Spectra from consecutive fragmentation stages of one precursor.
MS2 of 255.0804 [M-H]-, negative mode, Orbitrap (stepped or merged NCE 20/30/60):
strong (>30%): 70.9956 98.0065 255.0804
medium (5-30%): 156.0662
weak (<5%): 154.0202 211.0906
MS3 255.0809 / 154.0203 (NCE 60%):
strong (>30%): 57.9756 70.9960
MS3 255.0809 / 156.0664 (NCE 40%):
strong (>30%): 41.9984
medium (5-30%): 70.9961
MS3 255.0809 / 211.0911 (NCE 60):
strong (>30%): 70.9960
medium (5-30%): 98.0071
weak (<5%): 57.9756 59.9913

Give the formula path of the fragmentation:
C11H15N2O3S-, minus C5H9O2 gives C6H6N2OS-
C11H15N2O3S-, minus C4H5NS gives C7H10NO3-
C11H15N2O3S-, minus CO2 gives C10H15N2OS-
What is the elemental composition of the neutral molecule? C11H16N2O3S. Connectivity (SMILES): Cc1ncsc1C(=O)NC(C(=O)O)C(C)(C)C.
